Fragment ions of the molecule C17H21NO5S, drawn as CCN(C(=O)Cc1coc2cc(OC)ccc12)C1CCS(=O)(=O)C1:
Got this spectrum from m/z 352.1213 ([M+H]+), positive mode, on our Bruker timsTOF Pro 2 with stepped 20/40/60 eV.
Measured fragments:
103.0548/2 [C8H7+];118.0416/5 [C8H6O+];133.0653/9 [C9H9O+];146.0365/3 [C9H6O2+];161.0605/100 [C10H9O2+];164.0742/7 [C6H14NO2S+];352.1212/3 [C17H22NO5S+]
